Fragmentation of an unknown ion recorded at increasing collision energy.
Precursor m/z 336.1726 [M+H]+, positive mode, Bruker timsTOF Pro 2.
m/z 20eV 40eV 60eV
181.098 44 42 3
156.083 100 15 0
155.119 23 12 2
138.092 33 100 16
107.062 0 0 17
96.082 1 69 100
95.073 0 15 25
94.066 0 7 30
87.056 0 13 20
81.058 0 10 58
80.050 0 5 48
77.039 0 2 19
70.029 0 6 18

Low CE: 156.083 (C8H11FNO+) most intense. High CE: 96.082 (C6H10N+) most intense.
FRAGMENTS	156.083 C8H11FNO+, 155.119 C8H15N2O+, 96.082 C6H10N+, 95.073 C6H9N+, 87.056 C3H7N2O+, 81.058 C5H7N+, 80.050 C5H6N+, 70.029 C3H4NO+
FORMULA	C17H22FN3O3
SMILES	Cc1noc(C)c1CC(C)NC(=O)NCCOc1cccc(F)c1
